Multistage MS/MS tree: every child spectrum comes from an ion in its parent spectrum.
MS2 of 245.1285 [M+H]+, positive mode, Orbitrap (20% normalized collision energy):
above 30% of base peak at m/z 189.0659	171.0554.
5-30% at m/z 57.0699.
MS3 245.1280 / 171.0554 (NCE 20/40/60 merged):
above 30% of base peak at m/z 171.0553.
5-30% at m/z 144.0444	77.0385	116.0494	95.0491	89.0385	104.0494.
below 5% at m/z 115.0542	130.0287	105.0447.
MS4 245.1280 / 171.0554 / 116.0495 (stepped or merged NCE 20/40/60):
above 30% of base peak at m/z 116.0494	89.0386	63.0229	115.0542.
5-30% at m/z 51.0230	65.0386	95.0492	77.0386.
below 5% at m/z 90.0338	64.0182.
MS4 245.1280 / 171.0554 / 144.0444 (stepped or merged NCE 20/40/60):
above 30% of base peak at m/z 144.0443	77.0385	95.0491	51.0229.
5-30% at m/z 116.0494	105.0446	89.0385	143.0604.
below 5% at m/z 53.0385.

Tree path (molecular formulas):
C14H17N2O2+, minus C4H10O gives C10H7N2O+, minus C2HNO gives C8H6N+
C14H17N2O2+, minus C4H10O gives C10H7N2O+, minus CHN gives C9H6NO+
{"formula": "C14H16N2O2", "smiles": "CC(C)(C)n1ncc(C(=O)O)c1-c1ccccc1"}
